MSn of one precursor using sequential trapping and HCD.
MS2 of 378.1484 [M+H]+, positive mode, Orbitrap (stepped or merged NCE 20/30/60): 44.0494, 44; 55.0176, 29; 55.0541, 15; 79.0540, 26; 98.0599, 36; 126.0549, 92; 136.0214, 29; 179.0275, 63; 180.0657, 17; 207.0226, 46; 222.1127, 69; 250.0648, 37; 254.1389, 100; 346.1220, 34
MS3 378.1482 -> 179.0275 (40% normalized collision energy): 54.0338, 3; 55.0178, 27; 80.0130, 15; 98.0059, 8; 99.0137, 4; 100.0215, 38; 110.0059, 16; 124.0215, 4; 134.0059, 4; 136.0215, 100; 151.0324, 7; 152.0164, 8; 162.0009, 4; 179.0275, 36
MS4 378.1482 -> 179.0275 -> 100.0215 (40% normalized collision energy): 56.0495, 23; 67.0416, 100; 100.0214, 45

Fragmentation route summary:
C18H24N3O4S+ -(C10H17NO3)-> C8H7N2OS+
Question: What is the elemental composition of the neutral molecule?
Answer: C18H23N3O4S
Question: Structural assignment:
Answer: C1(OC)CCC2OCCN(C(=O)CCc3nc(-c4cccs4)no3)C2C1
